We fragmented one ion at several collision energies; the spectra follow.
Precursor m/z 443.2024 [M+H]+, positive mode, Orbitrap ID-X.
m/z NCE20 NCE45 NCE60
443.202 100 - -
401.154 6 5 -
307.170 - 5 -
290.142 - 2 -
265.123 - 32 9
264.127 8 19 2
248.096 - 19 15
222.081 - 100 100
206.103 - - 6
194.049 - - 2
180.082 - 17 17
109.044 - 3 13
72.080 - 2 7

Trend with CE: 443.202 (C22H28FN6OS+) dominant early, 222.081 (C9H12N5S+) dominant late.
MS2 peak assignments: 265.123 C11H17N6S+; 264.127 C12H18N5S+; 248.096 C11H14N5S+; 222.081 C9H12N5S+; 180.082 C10H11FNO+; 109.044 C7H6F+. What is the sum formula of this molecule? C22H27FN6OS. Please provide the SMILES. c1cc(F)ccc1CC(=O)NCCn1ncc2c(N3CCCC3)nc(SC(C)C)nc21.
